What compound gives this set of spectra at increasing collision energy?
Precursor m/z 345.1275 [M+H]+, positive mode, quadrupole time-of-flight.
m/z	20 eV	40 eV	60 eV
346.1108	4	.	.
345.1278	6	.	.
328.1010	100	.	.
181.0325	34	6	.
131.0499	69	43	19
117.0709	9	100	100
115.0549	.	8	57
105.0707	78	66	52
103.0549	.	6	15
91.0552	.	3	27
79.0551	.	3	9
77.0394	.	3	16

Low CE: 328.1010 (C18H18NO3S+) most intense. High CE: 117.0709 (C9H9+) most intense.
Determine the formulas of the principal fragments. 328.1010 C18H18NO3S+; 181.0325 C9H9O2S+; 131.0499 C9H7O+; 117.0709 C9H9+; 115.0549 C9H7+; 105.0707 C8H9+; 103.0549 C8H7+; 91.0552 C7H7+. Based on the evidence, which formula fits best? C18H20N2O3S. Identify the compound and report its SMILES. NCc1ccc(CC(=O)NC2CS(=O)(=O)Cc3ccccc32)cc1.
